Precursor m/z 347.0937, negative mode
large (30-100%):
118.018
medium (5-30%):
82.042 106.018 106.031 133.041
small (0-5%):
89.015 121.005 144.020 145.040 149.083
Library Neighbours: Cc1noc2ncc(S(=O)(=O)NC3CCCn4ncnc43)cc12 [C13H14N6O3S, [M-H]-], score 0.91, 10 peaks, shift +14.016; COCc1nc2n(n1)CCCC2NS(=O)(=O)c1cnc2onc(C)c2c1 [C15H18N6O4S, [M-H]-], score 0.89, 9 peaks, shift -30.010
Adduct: [M-H]-
Neutral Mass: 348.1005
Candidate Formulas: C8H22Cl2N8OS (-1.3 ppm), C14H16N6O3S (+1.5 ppm), C10H20F3N4O2PS (+3.8 ppm), C12H26FO4PS2 (+4.5 ppm), C11H14F2N6O5 (+4.6 ppm); 104 CHNOPSFCl formulas within 10 ppm
Formula: C14H16N6O3S
Fragments: 133.041 C7H5N2O-, 89.015 C5HN2-, 82.042 C3H4N3-
Groups: sulfonamide, pyridine
Smiles: Cc1nc2n(n1)CCCC2NS(=O)(=O)c1cnc2onc(C)c2c1
Instrument: Bruker timsTOF Pro 2
Collision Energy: 60 eV
Ccs: 176.5
